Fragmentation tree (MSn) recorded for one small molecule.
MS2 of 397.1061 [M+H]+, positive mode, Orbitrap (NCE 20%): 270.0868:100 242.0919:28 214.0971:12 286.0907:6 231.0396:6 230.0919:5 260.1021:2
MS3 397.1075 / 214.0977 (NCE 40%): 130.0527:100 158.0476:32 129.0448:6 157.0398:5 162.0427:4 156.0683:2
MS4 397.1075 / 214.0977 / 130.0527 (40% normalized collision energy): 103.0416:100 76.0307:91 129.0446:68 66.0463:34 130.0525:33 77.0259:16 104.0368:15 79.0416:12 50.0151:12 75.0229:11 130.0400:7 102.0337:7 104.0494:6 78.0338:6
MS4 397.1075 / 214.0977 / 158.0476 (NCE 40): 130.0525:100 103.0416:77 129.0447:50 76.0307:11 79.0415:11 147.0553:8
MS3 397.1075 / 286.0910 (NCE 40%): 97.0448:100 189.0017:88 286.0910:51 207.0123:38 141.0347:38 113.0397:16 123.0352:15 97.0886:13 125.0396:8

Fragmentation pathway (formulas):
C20H18ClN4O3+, minus C8H6ClNO2 gives C12H12N3O+, minus C4H6NO gives C8H6N2+
C20H18ClN4O3+, minus C8H6ClNO2 gives C12H12N3O+, minus C3H6N gives C9H6N2O+
Q: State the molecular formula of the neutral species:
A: C20H17ClN4O3
Q: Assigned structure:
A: O=C(Cn1c(=O)cnc2cc(C(=O)NC3CC3)ccc21)Nc1ccc(Cl)cc1
